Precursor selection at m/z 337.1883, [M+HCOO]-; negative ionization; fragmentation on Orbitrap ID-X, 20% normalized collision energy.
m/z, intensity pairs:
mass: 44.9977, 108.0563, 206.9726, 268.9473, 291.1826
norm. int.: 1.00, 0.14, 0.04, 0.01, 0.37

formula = C15H24N4O2
smiles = CC(Cn1cc(C2CC2)nn1)NC(=O)C1(C)CCCOC1
